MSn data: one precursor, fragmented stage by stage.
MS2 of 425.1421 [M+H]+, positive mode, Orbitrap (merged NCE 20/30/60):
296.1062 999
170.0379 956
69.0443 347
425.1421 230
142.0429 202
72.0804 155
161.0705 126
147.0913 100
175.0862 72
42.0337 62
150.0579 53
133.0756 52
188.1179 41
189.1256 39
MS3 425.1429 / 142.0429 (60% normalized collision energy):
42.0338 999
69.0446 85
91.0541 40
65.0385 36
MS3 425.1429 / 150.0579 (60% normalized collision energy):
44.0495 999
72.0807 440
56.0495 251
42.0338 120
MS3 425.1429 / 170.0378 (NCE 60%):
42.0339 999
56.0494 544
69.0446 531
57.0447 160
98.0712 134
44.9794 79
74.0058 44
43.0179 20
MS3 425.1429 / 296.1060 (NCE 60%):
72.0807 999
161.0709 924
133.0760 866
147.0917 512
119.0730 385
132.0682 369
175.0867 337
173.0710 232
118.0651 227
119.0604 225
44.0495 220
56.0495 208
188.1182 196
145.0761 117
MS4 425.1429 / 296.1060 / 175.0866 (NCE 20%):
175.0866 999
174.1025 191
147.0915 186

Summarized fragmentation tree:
C17H25N6O3S2+, minus C12H17N3O3S gives C5H8N3S+
C17H25N6O3S2+, minus C12H13N5OS gives C5H12NO2S+
C17H25N6O3S2+, minus C11H17N3O2S gives C6H8N3OS+
C17H25N6O3S2+, minus C4H7N3S gives C13H18N3O3S+, minus C3H7NO2S gives C10H11N2O+
formula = C17H24N6O3S2
smiles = Cc1nnc(SCC(=O)Nc2ccccc2N2CCN(S(C)(=O)=O)CC2)n1C
